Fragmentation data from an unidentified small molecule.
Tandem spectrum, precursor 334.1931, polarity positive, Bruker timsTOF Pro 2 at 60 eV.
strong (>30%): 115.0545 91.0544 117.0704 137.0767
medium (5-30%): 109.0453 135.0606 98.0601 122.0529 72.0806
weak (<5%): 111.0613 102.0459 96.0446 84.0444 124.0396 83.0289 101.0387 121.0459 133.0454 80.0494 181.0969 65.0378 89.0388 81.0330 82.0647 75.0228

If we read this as [M+H]+, the neutral should be 334.1931 - 1.0073 = 333.1858 Da.
27 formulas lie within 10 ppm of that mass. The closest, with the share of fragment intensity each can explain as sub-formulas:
C18H24FN3O2 +1.7 ppm, 100%
C21H23N3O +5.1 ppm, 71%
C14H20FN9 +9.8 ppm, 94%
The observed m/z 124.0396 matches C6H6NO2+, which is contained in C18H24FN3O2 and absent from C14H20FN9.
Consensus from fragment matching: C18H24FN3O2 (+1.7 ppm error, RDBE 8).
Assigned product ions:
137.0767 C9H10F+, loss of C9H15N3O2
117.0704 C9H9+, loss of C9H16FN3O2
115.0545 C9H7+, loss of C9H18FN3O2
109.0453 C7H6F+, loss of C11H19N3O2; fluorobenzyl
91.0544 C7H7+, loss of C11H18FN3O2; benzyl/tropylium
This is 3-[(1-cyclopropyl-5-oxopyrrolidin-3-yl)methyl]-1-[1-(3-fluoro-4-methylphenyl)ethyl]urea (C18H24FN3O2): Cc1ccc(C(C)NC(=O)NCC2CC(=O)N(C3CC3)C2)cc1F
